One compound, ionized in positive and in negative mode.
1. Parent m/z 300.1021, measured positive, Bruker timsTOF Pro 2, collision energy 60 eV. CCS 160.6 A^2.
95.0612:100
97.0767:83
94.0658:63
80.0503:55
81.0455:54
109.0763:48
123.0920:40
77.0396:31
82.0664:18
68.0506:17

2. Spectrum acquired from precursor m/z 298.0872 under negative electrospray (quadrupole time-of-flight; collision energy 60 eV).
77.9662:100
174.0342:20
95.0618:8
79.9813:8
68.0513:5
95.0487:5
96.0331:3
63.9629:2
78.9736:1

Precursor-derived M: 299.0948 from 300.1021 as [M+H]+, 299.0945 from 298.0872 as [M-H]-.
Q: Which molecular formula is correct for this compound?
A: C12H17N3O4S
Q: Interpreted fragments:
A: from the [M+H]+ precursor, 97.0767 C5H9N2+; 95.0612 C5H7N2+; 94.0658 C6H8N+; 81.0455 C4H5N2+; 80.0503 C5H6N+
Q: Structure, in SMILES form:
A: Cc1cnn(C)c1S(=O)(=O)N1CC2(C)CC1(C(=O)O)C2
Q: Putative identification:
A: 2-[(1,4-dimethyl-1H-pyrazol-5-yl)sulfonyl]-4-methyl-2-azabicyclo[2.1.1]hexane-1-carboxylic acid
